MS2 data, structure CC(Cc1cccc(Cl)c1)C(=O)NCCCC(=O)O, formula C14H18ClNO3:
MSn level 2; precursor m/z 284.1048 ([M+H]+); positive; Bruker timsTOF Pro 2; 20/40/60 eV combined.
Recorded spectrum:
> 30 %	125.016 [C7H6Cl+]
5–30 %	86.060 [C4H8NO+] 153.047 [C9H10Cl+]
≤ 5 %	87.045 [C4H7O2+] 89.039 [C7H5+] 99.000 104.071 [C4H10NO2+]
